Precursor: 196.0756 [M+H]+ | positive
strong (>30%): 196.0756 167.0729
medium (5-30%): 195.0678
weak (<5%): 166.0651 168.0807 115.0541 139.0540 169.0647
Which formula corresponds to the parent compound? C13H9NO
Which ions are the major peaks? 195.0678 C13H9NO+, 167.0729 C12H9N+, 166.0651 C12H8N+
Annotated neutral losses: CH2O (formaldehyde) to 166.0651
Origin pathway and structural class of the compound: Alkaloids > Anthranilic acid alkaloids > Acridone alkaloids
Which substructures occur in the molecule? benzene ring; pyridine
SMILES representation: O=c1c2ccccc2[nH]c2ccccc12
Putative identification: acridone
Documented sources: Thamnosma montana
Instrument: Orbitrap ID-X
Collision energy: NCE 20/60/75 merged
